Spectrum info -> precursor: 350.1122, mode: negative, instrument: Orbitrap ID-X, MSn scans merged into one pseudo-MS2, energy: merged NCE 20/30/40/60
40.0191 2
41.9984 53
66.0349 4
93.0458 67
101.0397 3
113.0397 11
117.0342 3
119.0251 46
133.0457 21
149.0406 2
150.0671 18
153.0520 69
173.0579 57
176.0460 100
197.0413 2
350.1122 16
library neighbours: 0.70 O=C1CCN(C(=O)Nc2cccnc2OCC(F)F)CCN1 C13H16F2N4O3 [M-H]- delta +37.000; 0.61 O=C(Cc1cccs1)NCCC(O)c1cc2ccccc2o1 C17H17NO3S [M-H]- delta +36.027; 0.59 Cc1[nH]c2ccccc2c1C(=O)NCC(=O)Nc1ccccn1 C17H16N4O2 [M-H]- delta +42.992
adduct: [M-H]-
neutral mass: 351.1195
formula: C17H16F3N3O2
rdbe: 10
groups: amide, benzene ring, pyridine, trifluoromethyl
smiles: CNC(=O)c1ccc(NC(=O)C(C)c2ccc(C(F)(F)F)cc2)nc1
name: N-methyl-6-{2-[4-(trifluoromethyl)phenyl]propanamido}pyridine-3-carboxamide
